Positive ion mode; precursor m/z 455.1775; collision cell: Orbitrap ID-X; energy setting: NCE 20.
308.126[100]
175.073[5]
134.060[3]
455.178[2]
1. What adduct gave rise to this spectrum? [M+H]+
2. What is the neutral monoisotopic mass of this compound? 454.1713
3. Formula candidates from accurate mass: C16H34F3N2O3PS2 (+0.4 ppm), C15H28ClF5N6S (-0.6 ppm), C20H22N8O5 (-2.4 ppm); 130 CHNOPSFCl formulas within 5 ppm
4. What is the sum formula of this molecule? C20H22N8O5
5. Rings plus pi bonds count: 14
6. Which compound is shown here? methotrexate
7. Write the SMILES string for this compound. CN(Cc1cnc2nc(N)nc(N)c2n1)c1ccc(C(=O)NC(CCC(=O)O)C(=O)O)cc1
